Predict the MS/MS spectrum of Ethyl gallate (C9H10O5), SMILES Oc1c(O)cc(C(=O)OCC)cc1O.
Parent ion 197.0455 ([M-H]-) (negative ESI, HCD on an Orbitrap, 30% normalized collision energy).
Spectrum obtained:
Strong [above 30% of base peak]: 169.014 [C7H5O5-],124.016 [C6H4O3-],197.045 [C9H9O5-],125.024 [C6H5O3-] | Medium [5-30%]: 168.006 [C7H4O5-],140.011 [C6H4O4-],139.003 [C6H3O4-],111.008 | Weak [below 5%]: 136.988,127.003
